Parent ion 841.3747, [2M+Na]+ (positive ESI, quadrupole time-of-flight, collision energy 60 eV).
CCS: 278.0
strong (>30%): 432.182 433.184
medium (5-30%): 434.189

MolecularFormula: C22H24FN5O2
Can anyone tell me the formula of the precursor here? C44H48F2N10NaO4+
Ring/double-bond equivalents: 13
